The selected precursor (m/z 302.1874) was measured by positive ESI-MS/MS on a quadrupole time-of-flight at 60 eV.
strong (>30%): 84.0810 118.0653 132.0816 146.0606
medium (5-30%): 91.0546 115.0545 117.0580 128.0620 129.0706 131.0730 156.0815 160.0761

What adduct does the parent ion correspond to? [M+H]+. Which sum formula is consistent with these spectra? C17H23N3O2. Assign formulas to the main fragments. 160.0761 C10H10NO+; 156.0815 C11H10N+; 146.0606 C9H8NO+; 132.0816 C9H10N+; 129.0706 C10H9+; 118.0653 C8H8N+; 91.0546 C7H7+; 84.0810 C5H10N+. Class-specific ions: 91.0546 = benzyl/tropylium; 84.0810 = tetrahydropyridinium (piperidine type). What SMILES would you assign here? C1(N)CCCN(C(=O)CCCc2ccc3c(c2)CC(=O)N3)C1. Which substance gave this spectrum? 5-[4-(3-aminopiperidin-1-yl)-4-oxobutyl]-2,3-dihydro-1H-indol-2-one.
